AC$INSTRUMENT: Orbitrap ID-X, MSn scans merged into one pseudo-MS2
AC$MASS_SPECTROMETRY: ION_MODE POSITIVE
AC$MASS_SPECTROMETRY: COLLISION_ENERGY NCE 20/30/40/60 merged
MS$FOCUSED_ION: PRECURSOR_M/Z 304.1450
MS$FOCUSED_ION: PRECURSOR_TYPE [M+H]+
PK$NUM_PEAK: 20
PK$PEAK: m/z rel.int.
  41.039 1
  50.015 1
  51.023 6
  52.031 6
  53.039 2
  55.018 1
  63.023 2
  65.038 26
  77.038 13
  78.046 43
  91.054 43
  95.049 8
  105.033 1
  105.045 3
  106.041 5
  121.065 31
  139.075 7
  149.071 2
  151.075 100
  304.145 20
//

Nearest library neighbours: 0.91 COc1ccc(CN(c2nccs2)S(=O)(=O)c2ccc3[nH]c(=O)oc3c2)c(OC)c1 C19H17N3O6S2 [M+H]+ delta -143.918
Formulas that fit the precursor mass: C13H22ClF4N (+0.1 ppm), C16H18FN3O2 (-1.9 ppm), C18H22ClNO (-4.2 ppm); 15 CHNOPSFCl formulas within 5 ppm
What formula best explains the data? C16H18FN3O2
What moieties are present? methoxy, benzene ring, pyrimidine, aryl fluoride
Give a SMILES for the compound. COc1ccc(CNc2ncnc(C3CC3)c2F)c(OC)c1
